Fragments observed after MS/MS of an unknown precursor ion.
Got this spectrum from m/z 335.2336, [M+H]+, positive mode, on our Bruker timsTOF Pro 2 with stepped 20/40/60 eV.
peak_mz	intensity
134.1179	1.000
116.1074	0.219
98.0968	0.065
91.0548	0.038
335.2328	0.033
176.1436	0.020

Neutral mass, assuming [M+H]+: 335.2336 - 1.0073 = 334.2263 Da.
10 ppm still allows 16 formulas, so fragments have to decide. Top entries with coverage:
C12H30N8OS 0.0 ppm, 96%
C16H31FN2O4 -1.4 ppm, 96%
C19H30N2O3 +2.0 ppm, 100%
C14H31ClN6O +4.6 ppm, 96%
The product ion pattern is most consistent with C19H30N2O3 (mass error +2.0 ppm, RDBE 6).
Assign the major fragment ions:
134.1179 C6H16NO2+, loss of C13H15NO
116.1074 C6H14NO+, loss of C13H17NO2
98.0968 C6H12N+, loss of C13H19NO3
91.0548 C7H7+, loss of C12H24N2O3; benzyl/tropylium
Fragment-to-structure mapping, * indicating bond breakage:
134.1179 *N(CC(C)O)C(C)CO
98.0968 *NC1CCC(*)CC1
91.0548 *C(*)c1ccccc1
Identified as CC(O)CN(C(=O)NC1CCC(c2ccccc2)CC1)C(C)CO (molecular formula C19H30N2O3).
